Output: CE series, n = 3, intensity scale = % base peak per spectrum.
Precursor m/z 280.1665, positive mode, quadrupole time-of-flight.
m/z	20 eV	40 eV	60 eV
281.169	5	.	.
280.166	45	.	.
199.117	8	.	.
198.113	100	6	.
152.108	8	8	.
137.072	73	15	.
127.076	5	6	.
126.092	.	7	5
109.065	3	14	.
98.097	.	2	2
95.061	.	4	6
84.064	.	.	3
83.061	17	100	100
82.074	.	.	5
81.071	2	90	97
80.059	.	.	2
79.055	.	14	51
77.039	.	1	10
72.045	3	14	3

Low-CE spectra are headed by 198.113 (C10H16NO3+); high-CE spectra are headed by 83.061 (C4H7N2+).
Adduct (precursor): [M+H]+. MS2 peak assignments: 198.113 C10H16NO3+; 137.072 C7H9N2O+; 109.065 C7H9O+; 83.061 C4H7N2+; 81.071 C6H9+; 79.055 C6H7+; 72.045 C3H6NO+. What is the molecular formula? C14H21N3O3. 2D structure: Cc1cnn(CCC(=O)NC2CCC(C(=O)O)CC2)c1. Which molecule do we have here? 4-[3-(4-methyl-1H-pyrazol-1-yl)propanamido]cyclohexane-1-carboxylic acid.
